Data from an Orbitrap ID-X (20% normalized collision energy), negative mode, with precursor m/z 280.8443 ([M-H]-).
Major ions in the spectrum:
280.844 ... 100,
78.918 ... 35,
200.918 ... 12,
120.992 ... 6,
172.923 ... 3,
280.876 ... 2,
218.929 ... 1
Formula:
C6H4Br2O3
Candidate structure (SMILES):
Oc1cc(O)c(Br)c(O)c1Br
Best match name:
2,4-dibromobenzene-1,3,5-triol
